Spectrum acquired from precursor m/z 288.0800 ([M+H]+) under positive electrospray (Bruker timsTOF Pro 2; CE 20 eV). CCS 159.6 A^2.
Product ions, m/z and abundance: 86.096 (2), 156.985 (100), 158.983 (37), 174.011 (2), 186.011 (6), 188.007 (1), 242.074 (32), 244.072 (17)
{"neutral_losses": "CH2O2 (formic acid (or H2O + CO)) to 242.074", "formula": "C13H15ClFNO3", "smiles": "CC(C)CC(NC(=O)c1c(F)cccc1Cl)C(=O)O", "name": "(2R)-2-[(2-chloro-6-fluorophenyl)formamido]-4-methylpentanoic acid"}
